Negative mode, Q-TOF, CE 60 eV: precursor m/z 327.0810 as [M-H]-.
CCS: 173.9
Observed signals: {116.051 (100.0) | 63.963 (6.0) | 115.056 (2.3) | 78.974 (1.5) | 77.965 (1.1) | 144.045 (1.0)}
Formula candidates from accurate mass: C17H16N2O3S (+0.3 ppm), C12H17ClN6OS (+3.0 ppm), C14H17FN2O4S (-3.1 ppm); 79 CHNOPSFCl formulas within 10 ppm
Q: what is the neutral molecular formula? C17H16N2O3S
Suggested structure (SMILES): N#Cc1ccc(CS(=O)(=O)NC2c3ccccc3CC2O)cc1
